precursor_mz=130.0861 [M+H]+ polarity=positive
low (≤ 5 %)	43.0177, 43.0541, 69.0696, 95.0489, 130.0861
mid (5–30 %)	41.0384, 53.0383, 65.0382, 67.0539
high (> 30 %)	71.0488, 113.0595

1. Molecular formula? C6H11NO2
2. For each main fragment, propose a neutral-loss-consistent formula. 113.0595 C6H9O2+; 71.0488 C4H7O+; 67.0539 C5H7+
3. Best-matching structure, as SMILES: C=CC(N)CCC(=O)O
4. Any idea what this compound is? vigabatrin
5. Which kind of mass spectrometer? Orbitrap ID-X
6. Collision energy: merged NCE 15/20/60
